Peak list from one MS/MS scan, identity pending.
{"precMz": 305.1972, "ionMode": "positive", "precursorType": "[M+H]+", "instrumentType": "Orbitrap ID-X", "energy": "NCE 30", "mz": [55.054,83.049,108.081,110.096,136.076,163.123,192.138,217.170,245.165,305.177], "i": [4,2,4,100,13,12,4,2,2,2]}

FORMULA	C16H24N4O2
GROUPS	amide, methoxy, piperidine, pyrrolidine
SMILES	COCc1cn(C2CC3CCC(C2)N3C(=O)C2CCC2)nn1
